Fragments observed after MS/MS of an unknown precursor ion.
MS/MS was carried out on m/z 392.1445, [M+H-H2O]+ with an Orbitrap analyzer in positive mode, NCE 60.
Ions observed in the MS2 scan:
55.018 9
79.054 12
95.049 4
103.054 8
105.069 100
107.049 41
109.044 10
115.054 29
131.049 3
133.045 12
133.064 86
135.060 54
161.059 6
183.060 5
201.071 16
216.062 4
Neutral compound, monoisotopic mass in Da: 409.1489. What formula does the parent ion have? C24H20F2NO2+. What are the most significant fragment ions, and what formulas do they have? 135.060 C9H8F+; 133.064 C9H9O+; 105.069 C8H9+. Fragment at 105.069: C8H9+. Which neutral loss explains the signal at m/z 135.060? C15H12FNO2. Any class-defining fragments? 109.044 = fluorobenzyl. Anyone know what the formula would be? C24H21F2NO3. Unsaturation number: 14. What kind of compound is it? Organoheterocyclic compounds > Lactams > Beta lactams. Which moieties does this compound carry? lactam; phenol; alcohol; benzene ring; aryl fluoride. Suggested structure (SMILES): O=C1C(CCC(O)c2ccc(F)cc2)C(c2ccc(O)cc2)N1c1ccc(F)cc1. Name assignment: Ezetimibe.
